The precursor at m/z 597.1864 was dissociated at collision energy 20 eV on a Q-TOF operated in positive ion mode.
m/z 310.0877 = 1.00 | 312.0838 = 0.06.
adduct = [2M+Na]+
neutral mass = 287.0980
formula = C16H17NO2S
fragments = 310.0877 C16H17NNaO2S+
